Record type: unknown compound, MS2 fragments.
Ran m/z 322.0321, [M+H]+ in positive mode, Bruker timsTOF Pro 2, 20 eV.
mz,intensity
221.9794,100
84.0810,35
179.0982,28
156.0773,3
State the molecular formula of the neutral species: C12H13ClFNO4S. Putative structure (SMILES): Fc1ccc(S(=O)(=O)N(CC(=O)O)CC2CC2)cc1Cl.
